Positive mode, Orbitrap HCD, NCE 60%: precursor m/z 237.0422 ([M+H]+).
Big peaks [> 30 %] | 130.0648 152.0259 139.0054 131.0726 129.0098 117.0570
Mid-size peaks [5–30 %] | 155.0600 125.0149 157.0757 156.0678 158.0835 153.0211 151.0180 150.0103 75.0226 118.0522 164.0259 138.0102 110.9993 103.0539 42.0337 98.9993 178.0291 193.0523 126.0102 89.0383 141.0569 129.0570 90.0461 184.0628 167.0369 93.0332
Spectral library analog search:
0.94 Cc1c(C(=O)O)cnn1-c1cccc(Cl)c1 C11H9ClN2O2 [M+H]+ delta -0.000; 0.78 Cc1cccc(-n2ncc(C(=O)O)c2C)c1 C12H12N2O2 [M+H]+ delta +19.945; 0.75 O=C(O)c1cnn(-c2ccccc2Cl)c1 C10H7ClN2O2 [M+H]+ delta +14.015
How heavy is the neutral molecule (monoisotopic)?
236.0353
Molecular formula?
C11H9ClN2O2
Annotated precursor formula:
C11H10ClN2O2+
Major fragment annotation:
157.0757 C10H9N2+, 155.0600 C10H7N2+, 125.0149 C7H6Cl+
Substructure-indicative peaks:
125.0149 = chlorobenzyl
Substructure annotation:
carboxylic acid; benzene ring; pyrazole; aryl chloride
Compound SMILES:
Cc1c(C(=O)O)cnn1-c1ccc(Cl)cc1
